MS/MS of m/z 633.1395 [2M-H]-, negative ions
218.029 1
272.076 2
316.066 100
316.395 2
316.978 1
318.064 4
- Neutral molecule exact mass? 317.0733
- What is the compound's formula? C13H16FNO5S
- Product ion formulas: 316.066 C13H15FNO5S-
- Name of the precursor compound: 3-[(2-cyclobutoxyethyl)sulfamoyl]-5-fluorobenzoic acid
- Molecular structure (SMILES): O=C(O)c1cc(F)cc(S(=O)(=O)NCCOC2CCC2)c1
- Instrument: Bruker timsTOF Pro 2
- Which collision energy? 20 eV
- Collision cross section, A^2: 246.7
